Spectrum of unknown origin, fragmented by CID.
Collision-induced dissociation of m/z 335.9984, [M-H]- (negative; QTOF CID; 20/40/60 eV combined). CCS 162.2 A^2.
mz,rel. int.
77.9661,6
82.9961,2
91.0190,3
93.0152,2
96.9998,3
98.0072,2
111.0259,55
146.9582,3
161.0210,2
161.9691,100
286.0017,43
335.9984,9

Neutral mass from [M-H]-: 335.9984 + 1.0073 = 337.0057 Da.
Formula: C12H10F3NO3S2, +0.8 ppm, RDBE 7 (one of 94 candidates at 10 ppm).
Major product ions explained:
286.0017 C11H9FNO3S2-, loss of CF2
161.9691 C4H4NO2S2-, loss of C8H5F3O
146.9582 C4H3O2S2-, loss of C8H6F3NO
77.9661 NO2S-, loss of C12H9F3OS
Spectrum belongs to N-{[2-(difluoromethoxy)-6-fluorophenyl]methyl}thiophene-3-sulfonamide (C12H10F3NO3S2); structure given as O=S(=O)(NCc1c(F)cccc1OC(F)F)c1ccsc1.
